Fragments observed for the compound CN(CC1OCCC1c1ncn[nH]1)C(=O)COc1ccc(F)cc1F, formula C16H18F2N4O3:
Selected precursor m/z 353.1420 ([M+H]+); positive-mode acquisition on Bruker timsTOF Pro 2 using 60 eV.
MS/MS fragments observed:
30-100%: m/z 96.056	98.061 [C5H8NO+]	108.056	110.072	122.072	137.083	152.082 [C7H10N3O+]
5-30%: m/z 82.041	83.049 [C5H7O+]	95.030	113.020 [C6H3F2+]	115.036 [C6H5F2+]	123.043 [C7H7O2+]	124.087 [C6H10N3+]	134.072	143.031 [C7H5F2O+]
